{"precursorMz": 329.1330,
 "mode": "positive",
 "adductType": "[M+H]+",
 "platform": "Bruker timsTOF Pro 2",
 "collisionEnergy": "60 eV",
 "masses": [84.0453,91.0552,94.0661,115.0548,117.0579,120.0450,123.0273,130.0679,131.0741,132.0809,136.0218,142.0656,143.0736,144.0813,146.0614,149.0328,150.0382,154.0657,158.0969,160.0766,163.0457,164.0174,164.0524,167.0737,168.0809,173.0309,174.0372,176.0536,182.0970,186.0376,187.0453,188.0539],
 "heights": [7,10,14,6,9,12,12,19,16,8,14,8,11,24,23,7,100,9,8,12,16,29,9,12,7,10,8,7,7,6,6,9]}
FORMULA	C18H20N2O2S
SMILES	Cc1ccc2c(c1)SCCCN2C(=O)c1oc(C2CC2)nc1C
NAME	5-(2-cyclopropyl-4-methyl-1,3-oxazole-5-carbonyl)-8-methyl-2,3,4,5-tetrahydro-1,5-benzothiazepine
